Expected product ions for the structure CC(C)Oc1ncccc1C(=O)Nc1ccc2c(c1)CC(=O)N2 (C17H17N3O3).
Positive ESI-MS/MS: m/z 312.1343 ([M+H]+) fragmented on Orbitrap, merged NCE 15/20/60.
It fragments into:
112.039 <39>
122.024 <15>
140.034 <100>
182.081 <34>
224.082 <16>
252.077 <54>
270.088 <72>
312.135 <7>
